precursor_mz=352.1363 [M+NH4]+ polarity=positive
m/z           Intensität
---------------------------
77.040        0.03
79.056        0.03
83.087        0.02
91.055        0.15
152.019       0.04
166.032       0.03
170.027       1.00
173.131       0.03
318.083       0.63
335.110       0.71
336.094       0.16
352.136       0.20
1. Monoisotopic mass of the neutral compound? 334.1021
2. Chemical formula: C13H22N2O4S2
3. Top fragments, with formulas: 335.110 C13H23N2O4S2+; 318.083 C13H20NO4S2+; 170.027 C7H8NO2S+; 91.055 C7H7+; 77.040 C6H5+
4. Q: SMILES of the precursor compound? CC(C)(C)CCS(=O)(=O)NCc1cccc(S(N)(=O)=O)c1
5. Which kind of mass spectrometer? Bruker timsTOF Pro 2
6. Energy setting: 20/40/60 eV combined
7. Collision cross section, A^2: 188.7
